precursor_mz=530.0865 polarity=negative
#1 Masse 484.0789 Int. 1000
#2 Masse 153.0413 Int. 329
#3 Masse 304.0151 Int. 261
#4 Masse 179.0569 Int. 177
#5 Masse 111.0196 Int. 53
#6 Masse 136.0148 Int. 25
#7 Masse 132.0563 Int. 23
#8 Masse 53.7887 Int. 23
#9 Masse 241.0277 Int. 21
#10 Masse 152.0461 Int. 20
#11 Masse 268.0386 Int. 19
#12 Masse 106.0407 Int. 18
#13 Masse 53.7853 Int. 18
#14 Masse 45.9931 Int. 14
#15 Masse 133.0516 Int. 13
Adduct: [M+HCOO]-
Formula: C20H17Cl2N9O2
Fragments: 484.0789 C20H16Cl2N9O2-
Groups: nitro, benzene ring, pyridine, imidazole, pyrimidine, aryl chloride
Smiles: Nc1nc(NCCNc2ncc(-n3ccnc3)c(-c3ccc(Cl)cc3Cl)n2)ccc1[N+](=O)[O-]
Instrument: Orbitrap ID-X
Collision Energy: NCE 15/20/60 merged
